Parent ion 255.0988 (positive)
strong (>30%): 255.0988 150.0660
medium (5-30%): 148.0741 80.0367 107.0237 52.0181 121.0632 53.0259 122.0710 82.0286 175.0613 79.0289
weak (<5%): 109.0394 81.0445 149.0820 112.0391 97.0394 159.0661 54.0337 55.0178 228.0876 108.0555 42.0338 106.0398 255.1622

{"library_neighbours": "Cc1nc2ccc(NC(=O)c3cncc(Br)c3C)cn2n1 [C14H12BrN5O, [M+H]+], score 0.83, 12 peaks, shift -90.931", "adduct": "[M+H]+", "neutral_mass": "254.0916", "formula": "C12H10N6O", "fragments": "148.0741 C7H8N4+; 107.0237 C5H3N2O+; 80.0367 C4H4N2+", "smiles": "Cc1nc2ccc(NC(=O)c3cncnc3)cn2n1", "name": "N-{2-methyl-[1,2,4]triazolo[1,5-a]pyridin-6-yl}pyrimidine-5-carboxamide", "instrument": "Orbitrap ID-X, MSn scans merged into one pseudo-MS2", "collision_energy": "stepped or merged NCE 20/40/45/60"}
